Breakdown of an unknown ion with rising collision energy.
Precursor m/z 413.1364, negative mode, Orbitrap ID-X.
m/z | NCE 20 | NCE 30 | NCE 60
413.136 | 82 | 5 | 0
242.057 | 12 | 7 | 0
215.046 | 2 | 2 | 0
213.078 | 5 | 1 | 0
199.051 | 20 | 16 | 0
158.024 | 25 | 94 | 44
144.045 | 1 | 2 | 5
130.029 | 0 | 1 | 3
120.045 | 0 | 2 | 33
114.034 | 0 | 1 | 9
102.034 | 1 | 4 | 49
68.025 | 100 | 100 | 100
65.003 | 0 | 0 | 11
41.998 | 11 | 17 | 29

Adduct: [M-H]-
Formula: C22H18N6O3
Smiles: Cc1noc2nc(-c3ccco3)cc(C(=O)NCc3ccccc3Cn3cncn3)c12
